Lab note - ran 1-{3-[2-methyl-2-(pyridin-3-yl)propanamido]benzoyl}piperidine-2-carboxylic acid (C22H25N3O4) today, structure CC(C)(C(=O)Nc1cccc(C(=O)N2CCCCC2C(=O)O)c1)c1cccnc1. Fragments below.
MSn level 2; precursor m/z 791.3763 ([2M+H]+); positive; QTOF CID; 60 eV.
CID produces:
396.1910=23 (C22H26N3O4+),350.1875=11 (C21H24N3O2+),285.1238=10 (C16H17N2O3+),267.1141=100 (C16H15N2O2+),84.0811=14 (C5H10N+)
CCS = 271.7
